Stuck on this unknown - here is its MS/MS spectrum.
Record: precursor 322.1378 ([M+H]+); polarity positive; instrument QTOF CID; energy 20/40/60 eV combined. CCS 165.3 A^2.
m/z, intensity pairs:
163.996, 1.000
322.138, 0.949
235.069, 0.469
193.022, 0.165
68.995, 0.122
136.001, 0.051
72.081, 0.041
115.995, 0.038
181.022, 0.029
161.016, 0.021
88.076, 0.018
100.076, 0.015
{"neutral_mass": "321.1300", "precursor_ion": "C13H19F3N3O3+", "fragments": "235.069 C9H10F3N2O2+, 193.022 C6H4F3N2O2+, 163.996 C5HF3NO2+, 136.001 C4HF3NO+, 115.995 C4F2NO+, 72.081 C4H10N+, 68.995 CF3+", "neutral_losses": "C4H9NO (morpholine) to 235.069", "formula": "C13H18F3N3O3", "rdbe": "5", "groups": "amide; tertiary amine; morpholine; trifluoromethyl", "smiles": "N(CC(C)CN1CCOCC1)C(=O)c1conc1C(F)(F)F"}
